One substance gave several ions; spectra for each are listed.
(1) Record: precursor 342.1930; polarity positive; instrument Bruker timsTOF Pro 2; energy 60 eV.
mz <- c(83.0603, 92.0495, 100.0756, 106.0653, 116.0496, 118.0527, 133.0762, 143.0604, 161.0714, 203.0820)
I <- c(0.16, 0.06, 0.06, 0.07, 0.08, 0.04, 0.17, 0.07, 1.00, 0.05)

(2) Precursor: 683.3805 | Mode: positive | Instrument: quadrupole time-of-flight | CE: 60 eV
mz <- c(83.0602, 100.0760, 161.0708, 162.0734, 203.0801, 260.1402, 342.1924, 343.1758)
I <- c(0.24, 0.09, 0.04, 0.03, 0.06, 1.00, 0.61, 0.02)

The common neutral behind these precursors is 341.1857 from 342.1930 as [M+H]+, 341.1866 from 683.3805 as [2M+H]+.
Formula: C18H23N5O2
Fragments: from the [M+H]+ precursor, 161.0714 C9H9N2O+, 143.0604 C9H7N2+, 133.0762 C8H9N2+, 116.0496 C8H6N+, 83.0603 C4H7N2+
Smiles: Cc1[nH]c(=O)c(C#N)c(C)c1CCC(=O)NCCCn1ccnc1C
